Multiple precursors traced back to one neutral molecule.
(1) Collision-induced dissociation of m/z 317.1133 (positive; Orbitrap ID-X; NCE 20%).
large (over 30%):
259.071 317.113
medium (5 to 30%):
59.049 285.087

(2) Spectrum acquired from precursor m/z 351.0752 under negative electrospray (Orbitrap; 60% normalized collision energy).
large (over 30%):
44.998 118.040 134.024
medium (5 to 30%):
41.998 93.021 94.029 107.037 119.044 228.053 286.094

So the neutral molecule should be 316.1060 from 317.1133 as [M+H]+, 316.1058 from 351.0752 as [M+Cl]-.
formula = C16H16N2O5
fragments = from the [M+H]+ precursor, 285.087 C15H13N2O4+; 259.071 C13H11N2O4+; 59.049 C3H7O+
smiles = COCCOc1cc(C(=O)Nc2ccc3c(c2)OCO3)ccn1
